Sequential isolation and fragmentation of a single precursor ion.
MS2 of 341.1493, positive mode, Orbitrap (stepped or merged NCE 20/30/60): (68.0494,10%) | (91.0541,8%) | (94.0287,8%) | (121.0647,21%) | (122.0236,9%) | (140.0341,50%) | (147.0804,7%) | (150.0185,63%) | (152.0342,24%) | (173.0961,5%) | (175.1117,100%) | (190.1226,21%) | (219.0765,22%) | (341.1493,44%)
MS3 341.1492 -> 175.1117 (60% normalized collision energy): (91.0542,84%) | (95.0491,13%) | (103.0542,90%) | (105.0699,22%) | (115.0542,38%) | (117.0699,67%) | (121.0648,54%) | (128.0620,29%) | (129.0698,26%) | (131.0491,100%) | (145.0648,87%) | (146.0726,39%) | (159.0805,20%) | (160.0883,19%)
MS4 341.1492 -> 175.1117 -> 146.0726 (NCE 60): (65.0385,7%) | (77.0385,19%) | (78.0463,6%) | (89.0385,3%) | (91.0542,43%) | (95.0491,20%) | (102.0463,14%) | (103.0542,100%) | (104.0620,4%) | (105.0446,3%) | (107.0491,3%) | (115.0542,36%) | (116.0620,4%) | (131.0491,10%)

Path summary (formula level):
C19H21N2O4+ -(C7H6N2O3)-> C12H15O+ -(C2H5)-> C10H10O+
{"adduct": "[M+H]+", "formula": "C19H20N2O4", "smiles": "COc1cccc(CC2CCCN2C(=O)c2cncc(C(=O)O)c2)c1"}
